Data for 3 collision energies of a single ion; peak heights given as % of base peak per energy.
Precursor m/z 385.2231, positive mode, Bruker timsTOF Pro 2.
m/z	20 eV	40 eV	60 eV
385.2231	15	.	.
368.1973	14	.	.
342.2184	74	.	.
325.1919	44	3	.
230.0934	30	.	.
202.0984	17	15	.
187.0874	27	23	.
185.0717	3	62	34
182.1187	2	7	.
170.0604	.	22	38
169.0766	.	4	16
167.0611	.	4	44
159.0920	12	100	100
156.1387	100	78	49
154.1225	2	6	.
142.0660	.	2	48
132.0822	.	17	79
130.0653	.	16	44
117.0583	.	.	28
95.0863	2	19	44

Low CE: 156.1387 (C9H18NO+) most intense. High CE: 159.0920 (C10H11N2+) most intense.
{"adduct": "[M+H]+", "fragments": "368.1973 C21H26N3O3+, 342.2184 C20H28N3O2+, 325.1919 C20H25N2O2+, 230.0934 C12H12N3O2+, 202.0984 C11H12N3O+, 187.0874 C11H11N2O+, 185.0717 C11H9N2O+, 170.0604 C11H8NO+", "formula": "C21H28N4O3", "smiles": "NC(=O)NC(Cc1c[nH]c2ccccc12)C(=O)N1CCOC2(CCCCC2)C1"}
